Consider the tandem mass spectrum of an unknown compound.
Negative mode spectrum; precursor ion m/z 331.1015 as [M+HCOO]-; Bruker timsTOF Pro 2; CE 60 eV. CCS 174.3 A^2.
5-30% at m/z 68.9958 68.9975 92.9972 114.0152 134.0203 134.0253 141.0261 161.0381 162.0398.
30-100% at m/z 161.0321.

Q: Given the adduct [M+HCOO]-, what is the neutral mass? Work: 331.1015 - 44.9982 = 286.1033 Da.
Entry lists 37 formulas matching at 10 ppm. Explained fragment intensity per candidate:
C10H18N6S2 -0.5 ppm, 96%
C12H13F3N4O -3.0 ppm, 100%
C12H19ClN4S +4.9 ppm, 96%
C10H15FN6OS +7.3 ppm, 96%
C8H15N8O2P -7.9 ppm, 96%
Anyone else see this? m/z 68.9958 fits CF3- from C12H13F3N4O but nothing from C10H18N6S2.
Assigned: C12H13F3N4O; ppm error -3.0; rings + double bonds 7.
My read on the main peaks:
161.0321 C6H4F3N2-, loss of C7H10N2O3
141.0261 C6H3F2N2-, loss of C7H11FN2O3
68.9958 CF3-, loss of C12H14N4O3
The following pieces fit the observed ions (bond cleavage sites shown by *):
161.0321 *Nc1cc(C(F)(F)F)ccn1
68.9958 *C(F)(F)F
Result: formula C12H13F3N4O, SMILES CC(C)(C#N)CNC(=O)Nc1cc(C(F)(F)F)ccn1
